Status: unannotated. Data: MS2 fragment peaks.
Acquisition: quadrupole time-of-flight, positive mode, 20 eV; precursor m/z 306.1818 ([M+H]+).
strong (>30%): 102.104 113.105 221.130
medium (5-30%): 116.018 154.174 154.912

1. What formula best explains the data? C16H23N3O3
2. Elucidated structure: c1cc(C(=O)N2CCN(C(C)C(=O)NC3CC3)CC2)c(C)o1
